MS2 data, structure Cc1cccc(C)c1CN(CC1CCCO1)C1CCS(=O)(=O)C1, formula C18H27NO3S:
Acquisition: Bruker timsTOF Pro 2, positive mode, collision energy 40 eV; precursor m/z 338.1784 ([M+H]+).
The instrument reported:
119.0862	100	C9H11+
117.0703	3	C9H9+
91.0547	7	C7H7+
Ion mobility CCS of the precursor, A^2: 176.3
